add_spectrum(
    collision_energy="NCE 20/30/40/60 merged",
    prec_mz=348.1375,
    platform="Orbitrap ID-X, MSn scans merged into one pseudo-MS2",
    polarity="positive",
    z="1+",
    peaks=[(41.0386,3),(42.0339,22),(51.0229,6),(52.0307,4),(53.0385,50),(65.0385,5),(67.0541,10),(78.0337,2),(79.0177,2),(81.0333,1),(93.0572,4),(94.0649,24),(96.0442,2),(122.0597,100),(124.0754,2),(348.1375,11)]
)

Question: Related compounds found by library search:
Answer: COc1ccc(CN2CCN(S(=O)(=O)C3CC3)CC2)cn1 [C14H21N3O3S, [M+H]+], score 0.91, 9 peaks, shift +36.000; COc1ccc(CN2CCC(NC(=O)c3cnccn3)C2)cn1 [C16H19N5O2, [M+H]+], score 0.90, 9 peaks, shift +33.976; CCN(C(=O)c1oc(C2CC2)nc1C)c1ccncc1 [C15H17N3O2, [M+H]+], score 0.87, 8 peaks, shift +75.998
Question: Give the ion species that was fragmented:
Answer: [M+H]+
Question: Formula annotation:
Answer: C17H21N3O3S
Question: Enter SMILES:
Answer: O=S(=O)(NC1CCN(Cc2ccc(OC)nc2)C1)c1ccccc1
Question: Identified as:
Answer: N-{1-[(6-METHOXYPYRIDIN-3-YL)METHYL]PYRROLIDIN-3-YL}BENZENESULFONAMIDE
